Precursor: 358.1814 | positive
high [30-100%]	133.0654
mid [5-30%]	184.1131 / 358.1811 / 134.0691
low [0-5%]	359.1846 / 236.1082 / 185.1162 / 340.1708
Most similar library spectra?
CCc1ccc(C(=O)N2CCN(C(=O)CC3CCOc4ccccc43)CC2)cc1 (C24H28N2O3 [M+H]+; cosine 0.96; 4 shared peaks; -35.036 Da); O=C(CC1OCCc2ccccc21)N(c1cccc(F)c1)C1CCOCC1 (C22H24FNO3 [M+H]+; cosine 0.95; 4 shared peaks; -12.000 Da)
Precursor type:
[M+H]+
Possible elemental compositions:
C17H23N7S (+1.6 ppm), C24H23NO2 (+3.5 ppm), C14H29F2N3OS2 (+5.9 ppm), C13H29ClFN5OS (-6.8 ppm); 50 CHNOPSFCl formulas within 10 ppm
Formula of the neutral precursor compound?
C24H23NO2
Can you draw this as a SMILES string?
O=C(CC1OCCc2ccccc21)Nc1ccccc1Cc1ccccc1
Instrument:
Bruker timsTOF Pro 2
Which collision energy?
20 eV
